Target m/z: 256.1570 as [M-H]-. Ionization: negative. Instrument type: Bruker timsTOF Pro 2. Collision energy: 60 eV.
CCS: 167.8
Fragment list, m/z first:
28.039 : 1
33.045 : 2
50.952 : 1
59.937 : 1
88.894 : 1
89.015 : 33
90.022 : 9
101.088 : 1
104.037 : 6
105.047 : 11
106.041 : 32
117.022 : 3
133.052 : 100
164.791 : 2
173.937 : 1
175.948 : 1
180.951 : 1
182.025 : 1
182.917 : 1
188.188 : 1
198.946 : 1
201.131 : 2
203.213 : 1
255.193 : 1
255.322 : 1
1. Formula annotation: C14H19N5
2. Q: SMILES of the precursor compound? C(CNc1ccc2nnc(C)n2n1)C1=CCCCC1
